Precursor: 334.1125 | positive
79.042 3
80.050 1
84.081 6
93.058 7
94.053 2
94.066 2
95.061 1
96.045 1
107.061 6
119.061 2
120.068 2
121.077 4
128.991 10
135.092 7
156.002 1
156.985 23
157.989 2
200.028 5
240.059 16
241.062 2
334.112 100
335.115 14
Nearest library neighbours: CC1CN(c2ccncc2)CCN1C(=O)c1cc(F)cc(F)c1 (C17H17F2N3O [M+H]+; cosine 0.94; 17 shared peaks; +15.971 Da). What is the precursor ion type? [M+H]+. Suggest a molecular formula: C17H17ClFN3O. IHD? 10. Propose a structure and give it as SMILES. CC1CN(c2ccncc2)CCN1C(=O)c1cc(F)cc(Cl)c1. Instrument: Bruker timsTOF Pro 2. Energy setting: stepped 20/40/60 eV. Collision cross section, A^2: 180.3.
